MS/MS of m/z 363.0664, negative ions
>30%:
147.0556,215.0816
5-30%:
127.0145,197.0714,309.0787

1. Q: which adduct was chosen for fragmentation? [M+Cl]-
2. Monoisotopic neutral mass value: 328.0979
3. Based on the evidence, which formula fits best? C18H17ClN2O2
4. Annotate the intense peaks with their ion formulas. 309.0787 C18H14ClN2O-, 215.0816 C12H11N2O2-, 197.0714 C12H9N2O-, 147.0556 C8H7N2O-
5. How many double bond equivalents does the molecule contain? 11
6. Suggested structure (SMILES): Cc1c(NC(=O)c2cccc(Cl)c2)cccc1NC(=O)C1CC1
7. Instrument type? Orbitrap ID-X
8. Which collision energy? NCE 60%
